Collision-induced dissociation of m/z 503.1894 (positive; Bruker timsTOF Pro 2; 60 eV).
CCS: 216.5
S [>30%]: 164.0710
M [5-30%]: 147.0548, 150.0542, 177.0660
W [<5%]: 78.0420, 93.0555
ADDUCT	[2M+H]+
FORMULA	C11H13N3O4
SMILES	COC(=O)c1cccc(NCC(=O)NC(N)=O)c1
